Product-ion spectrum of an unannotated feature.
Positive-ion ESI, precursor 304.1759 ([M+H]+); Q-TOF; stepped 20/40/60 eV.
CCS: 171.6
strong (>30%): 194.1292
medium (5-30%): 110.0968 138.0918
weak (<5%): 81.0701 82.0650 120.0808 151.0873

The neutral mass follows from [M+H]+ as 304.1759 - 1.0073 = 303.1686 Da.
Of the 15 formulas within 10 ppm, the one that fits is C15H21N5O2 (-3.0 ppm, RDBE 8).
Major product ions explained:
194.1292 C10H16N3O+, loss of C5H6N2O
138.0918 C8H12NO+, loss of C7H10N4O
110.0968 C7H12N+, loss of C8H10N4O2
82.0650 C5H8N+, loss of C10H14N4O2
81.0701 C6H9+, loss of C9H13N5O2
Our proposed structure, Cc1noc(C2CCN(C(C)c3nc(C4CC4)no3)CC2)n1, matches the formula C15H21N5O2.
